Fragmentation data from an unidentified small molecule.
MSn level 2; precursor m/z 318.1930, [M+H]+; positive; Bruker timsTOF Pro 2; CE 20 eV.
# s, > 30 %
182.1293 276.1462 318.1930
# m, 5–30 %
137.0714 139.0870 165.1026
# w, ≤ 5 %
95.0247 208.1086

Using [M+H]+, the arithmetic 318.1930 - 1.0073 gives 317.1857 Da for M.
Exam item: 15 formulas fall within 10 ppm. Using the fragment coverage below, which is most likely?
C16H23N5O2 +1.7 ppm, 100%
C13H24FN5O3 -1.9 ppm, 100%
C11H24ClN9 +4.4 ppm, 100%
Explained-intensity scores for C16H23N5O2 and C11H24ClN9 are indistinguishable; the molecular formula is C16H23N5O2 (+1.7 ppm, RDBE 8).
Explained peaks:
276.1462 C13H18N5O2+, loss of propene (C3H6)
182.1293 C9H16N3O+, loss of C7H8N2O
165.1026 C9H13N2O+, loss of C7H11N3O
139.0870 C7H11N2O+, loss of C9H13N3O
137.0714 C7H9N2O+, loss of C9H15N3O
95.0247 C4H3N2O+, loss of C12H21N3O
Structure: Cc1nnc(C2CCCN(C(=O)c3ccnn3C(C)C)C2C)o1 (C16H23N5O2).
